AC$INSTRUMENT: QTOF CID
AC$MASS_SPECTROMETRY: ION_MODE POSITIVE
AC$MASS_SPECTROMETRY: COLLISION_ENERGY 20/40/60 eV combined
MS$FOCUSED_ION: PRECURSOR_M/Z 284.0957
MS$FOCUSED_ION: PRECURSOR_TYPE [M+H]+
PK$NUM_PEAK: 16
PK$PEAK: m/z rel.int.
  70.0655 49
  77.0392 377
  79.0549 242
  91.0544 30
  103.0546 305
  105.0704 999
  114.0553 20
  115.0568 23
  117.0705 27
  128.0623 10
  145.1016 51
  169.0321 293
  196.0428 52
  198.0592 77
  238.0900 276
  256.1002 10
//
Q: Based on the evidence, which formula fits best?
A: C13H17NO4S
Q: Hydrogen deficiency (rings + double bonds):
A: 6
Q: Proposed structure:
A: C=CCN(CC(=O)O)S(=O)(=O)c1ccccc1CC
Q: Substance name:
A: 2-[N-(prop-2-en-1-yl)-2-ethylbenzenesulfonamido]acetic acid
